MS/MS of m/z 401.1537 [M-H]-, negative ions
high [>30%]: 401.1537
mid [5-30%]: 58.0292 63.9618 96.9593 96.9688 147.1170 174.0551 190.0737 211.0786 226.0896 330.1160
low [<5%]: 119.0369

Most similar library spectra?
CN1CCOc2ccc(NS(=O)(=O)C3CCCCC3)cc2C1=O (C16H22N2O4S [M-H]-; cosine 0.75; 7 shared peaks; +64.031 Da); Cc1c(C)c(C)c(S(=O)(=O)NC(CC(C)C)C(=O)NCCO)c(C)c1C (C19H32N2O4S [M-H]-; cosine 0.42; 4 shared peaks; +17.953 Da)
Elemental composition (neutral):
C21H26N2O4S
Precursor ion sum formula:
C21H25N2O4S-
Connectivity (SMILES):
Cc1c(C)c(C)c(S(=O)(=O)Nc2ccc3c(c2)C(=O)N(C)CCO3)c(C)c1C
Instrument:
Orbitrap ID-X
Energy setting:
merged NCE 20/45/60
